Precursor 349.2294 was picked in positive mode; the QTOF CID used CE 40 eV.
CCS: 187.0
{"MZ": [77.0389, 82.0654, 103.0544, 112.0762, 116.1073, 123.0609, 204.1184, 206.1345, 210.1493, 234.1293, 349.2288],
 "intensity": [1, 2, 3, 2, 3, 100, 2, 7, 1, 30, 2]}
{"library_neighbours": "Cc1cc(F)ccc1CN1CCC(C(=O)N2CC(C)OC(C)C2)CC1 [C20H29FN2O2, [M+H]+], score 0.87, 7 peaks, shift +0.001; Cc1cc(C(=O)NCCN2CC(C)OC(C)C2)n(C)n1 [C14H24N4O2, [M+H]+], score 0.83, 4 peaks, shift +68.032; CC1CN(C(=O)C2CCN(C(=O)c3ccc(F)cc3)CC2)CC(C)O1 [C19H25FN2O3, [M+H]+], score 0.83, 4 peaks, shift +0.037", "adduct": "[M+H]+", "formula": "C20H29FN2O2", "groups": "amide; tertiary amine; benzene ring; piperidine; morpholine; aryl fluoride", "smiles": "Cc1ccc(F)cc1CN1CCC(C(=O)N2CC(C)OC(C)C2)CC1"}
